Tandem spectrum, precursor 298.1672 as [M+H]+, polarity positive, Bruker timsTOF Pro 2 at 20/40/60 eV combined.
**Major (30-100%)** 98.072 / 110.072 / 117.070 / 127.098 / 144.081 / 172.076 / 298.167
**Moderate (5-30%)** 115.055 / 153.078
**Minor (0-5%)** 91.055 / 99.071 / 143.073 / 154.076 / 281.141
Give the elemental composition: C16H19N5O. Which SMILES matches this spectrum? Cc1ccc2[nH]c(C(=O)NCc3nnc(C)n3C)cc2c1C. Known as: N-[(4,5-dimethyl-4H-1,2,4-triazol-3-yl)methyl]-4,5-dimethyl-1H-indole-2-carboxamide.
